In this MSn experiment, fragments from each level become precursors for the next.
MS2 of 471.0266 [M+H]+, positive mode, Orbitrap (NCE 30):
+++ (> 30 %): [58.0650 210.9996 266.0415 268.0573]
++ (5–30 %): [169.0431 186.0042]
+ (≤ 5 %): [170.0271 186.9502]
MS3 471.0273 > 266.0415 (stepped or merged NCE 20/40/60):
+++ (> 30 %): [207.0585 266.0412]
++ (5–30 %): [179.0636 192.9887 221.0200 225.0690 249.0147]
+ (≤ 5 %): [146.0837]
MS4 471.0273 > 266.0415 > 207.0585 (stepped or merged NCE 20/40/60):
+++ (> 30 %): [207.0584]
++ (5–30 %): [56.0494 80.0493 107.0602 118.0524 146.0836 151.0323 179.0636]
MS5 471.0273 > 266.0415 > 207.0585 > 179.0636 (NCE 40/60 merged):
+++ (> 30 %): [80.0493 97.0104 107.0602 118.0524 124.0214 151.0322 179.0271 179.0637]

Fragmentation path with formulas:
C16H20BrN6O2S2+ -(C5H8BrN3O)-> C11H12N3OS2+ -(CHNS)-> C10H11N2OS+ -(CO)-> C9H11N2S+
formula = C16H19BrN6O2S2
smiles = CCN1CCc2c(sc(NC(=S)NC(=O)c3c(Br)cnn3C)c2C(N)=O)C1
